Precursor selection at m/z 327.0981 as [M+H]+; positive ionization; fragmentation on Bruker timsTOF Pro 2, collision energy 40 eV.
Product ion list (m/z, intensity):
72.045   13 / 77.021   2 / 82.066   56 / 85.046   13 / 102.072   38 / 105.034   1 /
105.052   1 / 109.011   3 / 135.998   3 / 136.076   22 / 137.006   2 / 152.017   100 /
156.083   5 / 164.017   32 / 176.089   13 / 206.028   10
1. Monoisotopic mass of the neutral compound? 326.0901
2. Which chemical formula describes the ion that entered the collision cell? C15H17F2N2O2S+
3. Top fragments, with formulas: 136.076 C8H10NO+; 102.072 C5H9FN+; 82.066 C5H8N+
4. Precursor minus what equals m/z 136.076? C7H7F2NOS
5. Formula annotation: C15H16F2N2O2S
6. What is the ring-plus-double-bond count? 8
7. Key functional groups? amide, benzene ring
8. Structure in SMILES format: CC1(NC(=O)CCn2sc3ccccc3c2=O)CC(F)(F)C1
